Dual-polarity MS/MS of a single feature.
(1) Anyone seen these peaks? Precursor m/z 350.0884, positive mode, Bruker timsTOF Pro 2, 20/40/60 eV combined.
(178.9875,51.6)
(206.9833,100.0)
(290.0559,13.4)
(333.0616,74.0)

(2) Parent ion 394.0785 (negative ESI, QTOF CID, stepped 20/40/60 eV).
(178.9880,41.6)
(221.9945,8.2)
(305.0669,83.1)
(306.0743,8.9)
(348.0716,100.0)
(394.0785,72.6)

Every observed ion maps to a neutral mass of 349.0811 from 350.0884 as [M+H]+, 349.0803 from 394.0785 as [M+HCOO]-.
1. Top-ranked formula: C14H15ClF3N3O2
2. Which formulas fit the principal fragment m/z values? from the [M+H]+ precursor, 333.0616 C14H13ClF3N2O2+, 290.0559 C13H12ClF3NO+, 206.9833 C8H3ClF3O+, 178.9875 C7H3ClF3+
3. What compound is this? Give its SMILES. C(=O)(c1cc(Cl)cc(C(F)(F)F)c1)N1CCC(NC(N)=O)CC1
